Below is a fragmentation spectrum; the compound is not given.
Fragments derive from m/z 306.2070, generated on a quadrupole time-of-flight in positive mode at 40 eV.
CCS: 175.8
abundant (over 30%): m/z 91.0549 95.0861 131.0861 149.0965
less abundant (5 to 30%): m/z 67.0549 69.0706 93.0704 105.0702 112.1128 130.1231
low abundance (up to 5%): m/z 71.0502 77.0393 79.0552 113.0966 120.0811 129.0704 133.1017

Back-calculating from [M+H]+, 306.2070 - 1.0073 yields a neutral mass of 305.1997 Da.
Note: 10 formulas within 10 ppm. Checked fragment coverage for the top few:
C18H27NO3 +2.1 ppm, 95%
C12H28N5O2P +5.4 ppm, 64%
C16H24FN5 -6.1 ppm, 73%
C18H27NO3 (+2.1 ppm, RDBE 6) gives the best fit to the product ions.
Annotated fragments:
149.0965 C10H13O+, loss of C8H15NO2
131.0861 C10H11+, loss of C8H17NO3
130.1231 C7H16NO+, loss of C11H12O2
112.1128 C7H14N+, loss of C11H14O3
95.0861 C7H11+, loss of C11H17NO3
91.0549 C7H7+, loss of C11H21NO3; benzyl/tropylium
67.0549 C5H7+, loss of C13H21NO3
The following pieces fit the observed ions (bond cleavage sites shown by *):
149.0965 *C(C)(O)C(C)c1ccccc1
131.0861 *C(*)(C)C(C)c1ccccc1
130.1231 *NCC1CCC(C)(C)O1
91.0549 *C(*)c1ccccc1
Pretty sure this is C(C)(c1ccccc1)C(C)(O)C(=O)NCC1CCC(C)(C)O1 - formula checks out as C18H27NO3.
